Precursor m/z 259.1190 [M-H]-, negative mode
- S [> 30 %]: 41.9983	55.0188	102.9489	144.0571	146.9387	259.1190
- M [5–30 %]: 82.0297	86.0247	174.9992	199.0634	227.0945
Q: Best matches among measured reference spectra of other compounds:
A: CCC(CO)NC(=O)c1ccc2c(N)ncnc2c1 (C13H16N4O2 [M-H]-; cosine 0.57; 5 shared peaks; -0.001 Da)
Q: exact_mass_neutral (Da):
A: 260.1273
Q: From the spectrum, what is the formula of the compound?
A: C13H16N4O2
Q: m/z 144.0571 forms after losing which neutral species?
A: C5H9NO2
Q: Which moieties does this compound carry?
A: amide; methoxy; pyridine; imidazole
Q: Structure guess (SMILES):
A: COC(C)C(=O)NCc1ccnc(-n2ccnc2)c1
Q: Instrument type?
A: Orbitrap ID-X
Q: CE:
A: NCE 30%
